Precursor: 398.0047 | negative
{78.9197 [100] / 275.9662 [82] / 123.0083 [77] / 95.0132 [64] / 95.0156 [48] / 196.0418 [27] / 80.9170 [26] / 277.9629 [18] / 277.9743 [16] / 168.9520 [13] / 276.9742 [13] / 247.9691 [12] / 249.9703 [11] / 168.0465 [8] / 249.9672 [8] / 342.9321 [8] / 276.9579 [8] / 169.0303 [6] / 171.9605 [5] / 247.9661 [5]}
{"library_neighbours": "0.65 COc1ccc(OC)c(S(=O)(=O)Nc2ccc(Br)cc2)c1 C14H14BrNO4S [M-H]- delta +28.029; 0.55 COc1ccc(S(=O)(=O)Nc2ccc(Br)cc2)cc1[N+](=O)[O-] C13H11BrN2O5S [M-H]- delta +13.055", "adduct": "[M-H]-", "formula": "C16H18BrNO4S", "fragments": "78.9197 Br-", "smiles": "CCOc1ccc(OCC)c(S(=O)(=O)Nc2ccc(Br)cc2)c1", "instrument": "Bruker timsTOF Pro 2", "collision_energy": "60 eV", "ccs": "182.4"}
